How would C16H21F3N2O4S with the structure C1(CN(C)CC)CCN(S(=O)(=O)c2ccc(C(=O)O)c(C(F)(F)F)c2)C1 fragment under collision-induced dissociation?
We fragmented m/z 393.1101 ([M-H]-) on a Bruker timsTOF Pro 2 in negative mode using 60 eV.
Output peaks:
# s >30%
144.020
# m 5-30%
207.982
# w <5%
160.014
CCS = 181.4
